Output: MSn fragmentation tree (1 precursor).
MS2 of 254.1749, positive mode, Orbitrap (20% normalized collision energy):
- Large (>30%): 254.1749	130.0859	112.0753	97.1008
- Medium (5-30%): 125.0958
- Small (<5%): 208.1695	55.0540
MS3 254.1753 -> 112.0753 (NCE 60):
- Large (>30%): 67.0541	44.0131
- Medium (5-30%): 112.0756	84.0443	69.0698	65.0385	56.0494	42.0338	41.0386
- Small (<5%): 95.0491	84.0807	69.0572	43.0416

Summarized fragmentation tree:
C14H24NO3+ -(C8H14O2)-> C6H10NO+
Adduct: [M+H]+
Formula: C14H23NO3
Smiles: C1CC(C(=O)O)CC1NC(=O)C1CCCCCC1
